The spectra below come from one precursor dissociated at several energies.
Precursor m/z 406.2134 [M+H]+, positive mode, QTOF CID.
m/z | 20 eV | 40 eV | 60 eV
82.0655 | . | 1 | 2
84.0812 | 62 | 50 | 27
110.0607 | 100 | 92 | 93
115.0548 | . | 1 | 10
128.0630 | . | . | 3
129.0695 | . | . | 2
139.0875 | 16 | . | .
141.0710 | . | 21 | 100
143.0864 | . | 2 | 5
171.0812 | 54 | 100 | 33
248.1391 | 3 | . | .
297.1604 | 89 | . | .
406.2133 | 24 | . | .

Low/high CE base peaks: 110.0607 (C6H8NO+) / 141.0710 (C11H9+).
formula: C24H27N3O3
smiles: COc1ccc2ccccc2c1CNC(=O)N1CCC(Oc2ccncc2C)CC1
name: N-[(2-methoxynaphthalen-1-yl)methyl]-4-[(3-methylpyridin-4-yl)oxy]piperidine-1-carboxamide
